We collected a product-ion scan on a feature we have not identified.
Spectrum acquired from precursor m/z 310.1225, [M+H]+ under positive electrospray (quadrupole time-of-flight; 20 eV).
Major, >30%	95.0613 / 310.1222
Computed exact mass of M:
309.1147
What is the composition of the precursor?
C14H20N3O3S+
Assigned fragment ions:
95.0613 C5H7N2+
Which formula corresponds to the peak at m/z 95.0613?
C5H7N2+
Which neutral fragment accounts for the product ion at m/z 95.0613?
C9H13NO3S
Molecular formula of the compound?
C14H19N3O3S
RDBE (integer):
7
Functional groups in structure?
methoxy; sulfonamide; benzene ring; imidazole
Enter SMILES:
COc1ccc(S(=O)(=O)N(C)Cc2nccn2C)cc1C
